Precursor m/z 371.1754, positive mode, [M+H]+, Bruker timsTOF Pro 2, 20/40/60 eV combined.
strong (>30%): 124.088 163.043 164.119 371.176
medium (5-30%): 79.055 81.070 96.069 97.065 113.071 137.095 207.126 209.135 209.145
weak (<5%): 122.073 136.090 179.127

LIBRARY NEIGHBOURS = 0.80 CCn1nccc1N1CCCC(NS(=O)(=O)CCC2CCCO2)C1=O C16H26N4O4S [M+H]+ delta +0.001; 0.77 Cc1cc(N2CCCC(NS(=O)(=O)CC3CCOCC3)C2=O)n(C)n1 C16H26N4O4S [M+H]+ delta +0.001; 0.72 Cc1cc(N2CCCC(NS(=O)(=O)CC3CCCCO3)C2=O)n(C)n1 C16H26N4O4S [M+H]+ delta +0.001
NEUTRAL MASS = 370.1675
FORMULA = C16H26N4O4S
PRECURSOR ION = C16H27N4O4S+
SMILES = Cc1cc(N2CCCC(NS(=O)(=O)CCC3CCCO3)C2=O)n(C)n1
